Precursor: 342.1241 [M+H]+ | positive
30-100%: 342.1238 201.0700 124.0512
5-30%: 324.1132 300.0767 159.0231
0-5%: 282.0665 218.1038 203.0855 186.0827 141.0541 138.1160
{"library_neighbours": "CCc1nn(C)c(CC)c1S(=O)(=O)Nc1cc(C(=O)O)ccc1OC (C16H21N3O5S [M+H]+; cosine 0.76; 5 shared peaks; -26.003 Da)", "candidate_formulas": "C11H13F2N9O2 (+2.3 ppm), C13H19N5O4S (+3.1 ppm), C13H19F4N3OS (-4.9 ppm), C10H23N5O4S2 (-6.8 ppm), C14H20FN5S2 (+7.1 ppm); 63 CHNOPSFCl formulas within 10 ppm", "formula": "C13H19N5O4S", "fragments": "324.1132 C13H18N5O3S+, 300.0767 C10H14N5O4S+, 282.0665 C10H12N5O3S+, 203.0855 C8H15N2O2S+, 201.0700 C8H13N2O2S+, 124.0512 C5H6N3O+", "smiles": "Cc1nn(C(C)C)c(C)c1S(=O)(=O)Nc1cnn(C)c1C(=O)O", "instrument": "Bruker timsTOF Pro 2", "collision_energy": "20 eV", "ccs": "173.7"}
